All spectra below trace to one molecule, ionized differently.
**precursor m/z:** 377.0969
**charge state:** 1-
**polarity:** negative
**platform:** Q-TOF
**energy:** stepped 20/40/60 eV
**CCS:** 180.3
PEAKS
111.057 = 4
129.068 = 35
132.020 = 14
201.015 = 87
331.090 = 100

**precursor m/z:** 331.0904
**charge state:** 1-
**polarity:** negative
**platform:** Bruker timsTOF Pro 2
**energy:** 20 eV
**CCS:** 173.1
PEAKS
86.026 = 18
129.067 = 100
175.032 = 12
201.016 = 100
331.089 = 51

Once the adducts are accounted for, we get 332.0987 from 377.0969 as [M+HCOO]-, 332.0977 from 331.0904 as [M-H]-.
Formula: C14H15F3N2O4. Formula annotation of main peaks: from the [M-H]- precursor, 201.016 C9H4F3O2-; 129.067 C5H9N2O2-; 86.026 C3H4NO2-. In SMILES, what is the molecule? O(c1ccc(CC(=O)N2CCOC(C(N)=O)C2)cc1)C(F)(F)F.
